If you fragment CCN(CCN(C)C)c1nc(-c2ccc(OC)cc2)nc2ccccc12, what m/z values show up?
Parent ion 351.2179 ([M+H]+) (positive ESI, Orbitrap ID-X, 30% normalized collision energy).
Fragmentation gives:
| Peak m/z | Abund % | assignment |
| --- | --- | --- |
| 72.0806 | 100 | C4H10N+ |
| 115.1227 | 2 | C6H15N2+ |
| 237.1021 | 16 | C15H13N2O+ |
| 306.1599 | 90 | C19H20N3O+ |
| 351.2173 | 14 | C21H27N4O+ |
